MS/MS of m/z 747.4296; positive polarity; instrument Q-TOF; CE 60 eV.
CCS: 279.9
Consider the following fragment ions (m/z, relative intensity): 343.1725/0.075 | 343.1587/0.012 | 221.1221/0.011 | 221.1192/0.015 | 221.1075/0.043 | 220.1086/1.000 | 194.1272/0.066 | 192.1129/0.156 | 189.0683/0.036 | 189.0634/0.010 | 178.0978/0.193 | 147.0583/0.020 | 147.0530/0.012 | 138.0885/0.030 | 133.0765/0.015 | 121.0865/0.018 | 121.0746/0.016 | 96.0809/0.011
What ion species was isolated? [2M+H]+. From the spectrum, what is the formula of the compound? C19H27N5O3. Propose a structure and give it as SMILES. N1(C)C(=O)CCC(C(=O)NC(C)Cc2c(C)noc2C)C1c1cnn(C)c1.
